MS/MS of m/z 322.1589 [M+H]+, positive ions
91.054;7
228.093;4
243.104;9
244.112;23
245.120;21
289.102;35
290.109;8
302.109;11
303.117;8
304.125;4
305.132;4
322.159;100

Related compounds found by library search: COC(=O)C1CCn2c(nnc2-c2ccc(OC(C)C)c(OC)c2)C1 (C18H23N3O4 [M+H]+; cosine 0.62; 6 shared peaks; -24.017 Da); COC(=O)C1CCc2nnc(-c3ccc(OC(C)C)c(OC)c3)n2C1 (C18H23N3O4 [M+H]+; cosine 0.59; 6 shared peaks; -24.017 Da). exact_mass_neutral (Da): 321.1517. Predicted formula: C24H19N. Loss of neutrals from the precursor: C6H6 (benzene) to 244.112. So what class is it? Benzenoids > Benzene and substituted derivatives. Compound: 2,4,6-Triphenylaniline. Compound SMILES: Nc1c(-c2ccccc2)cc(-c2ccccc2)cc1-c1ccccc1. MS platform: Orbitrap ID-X, MSn scans merged into one pseudo-MS2. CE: stepped or merged NCE 20/40/60.
